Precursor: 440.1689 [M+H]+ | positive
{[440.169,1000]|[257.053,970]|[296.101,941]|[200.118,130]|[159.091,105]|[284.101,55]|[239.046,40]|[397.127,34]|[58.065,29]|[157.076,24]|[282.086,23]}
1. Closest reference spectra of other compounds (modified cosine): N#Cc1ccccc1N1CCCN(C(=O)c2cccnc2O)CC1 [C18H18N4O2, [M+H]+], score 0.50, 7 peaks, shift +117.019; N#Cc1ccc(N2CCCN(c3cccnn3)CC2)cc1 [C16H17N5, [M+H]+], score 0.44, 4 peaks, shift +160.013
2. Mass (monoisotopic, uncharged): 439.1620
3. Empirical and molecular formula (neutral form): C23H20F3N5O
4. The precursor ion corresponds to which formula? C23H21F3N5O+
5. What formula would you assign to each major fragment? 397.127 C21H16F3N4O+, 296.101 C14H13F3N3O+, 284.101 C13H13F3N3O+, 257.053 C14H7F2N2O+, 200.118 C12H14N3+, 159.091 C10H11N2+
6. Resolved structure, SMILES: N#Cc1ccc(N2CCCN(C(=O)c3ccn(-c4cccc(C(F)(F)F)c4)n3)CC2)cc1
7. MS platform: Orbitrap ID-X
8. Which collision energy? NCE 20
